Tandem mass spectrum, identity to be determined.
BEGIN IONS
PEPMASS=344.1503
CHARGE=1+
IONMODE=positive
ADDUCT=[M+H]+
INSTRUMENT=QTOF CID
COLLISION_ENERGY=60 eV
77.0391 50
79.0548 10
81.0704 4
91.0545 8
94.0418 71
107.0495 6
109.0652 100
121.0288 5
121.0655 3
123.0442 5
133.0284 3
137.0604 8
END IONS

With [M+H]+ as the ion type, we get M = 344.1503 - 1.0073 = 343.1430.
With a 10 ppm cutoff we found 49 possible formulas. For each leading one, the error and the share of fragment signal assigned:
C16H22FNO6 -0.3 ppm, 100%
C12H21N7O3S +1.1 ppm, 100%
C19H21NO5 +3.1 ppm, 100%
Result: C19H21NO5 (+3.1 ppm, RDBE 10). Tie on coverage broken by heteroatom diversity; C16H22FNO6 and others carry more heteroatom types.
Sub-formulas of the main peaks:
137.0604 C8H9O2+, loss of C11H13NO3
109.0652 C7H9O+, loss of C12H13NO4
107.0495 C7H7O+, loss of C12H15NO4
94.0418 C6H6O+, loss of C13H16NO4
91.0545 C7H7+, loss of C12H15NO5; benzyl/tropylium
79.0548 C6H7+, loss of C13H15NO5
77.0391 C6H5+, loss of C13H17NO5; phenyl
Annotation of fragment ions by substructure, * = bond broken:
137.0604 *C1COc2ccccc2O1
109.0652 *c1cccc(OC)c1
107.0495 *c1cccc(OC)c1
It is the C19H21NO5 compound drawn as COc1cccc(C(C(=O)O)N(C)CC2COc3ccccc3O2)c1.
